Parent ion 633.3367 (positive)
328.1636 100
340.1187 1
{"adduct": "[2M+Na]+", "neutral_mass": "305.1739", "formula": "C16H23N3O3", "instrument": "Bruker timsTOF Pro 2", "collision_energy": "20 eV", "ccs": "248.9"}
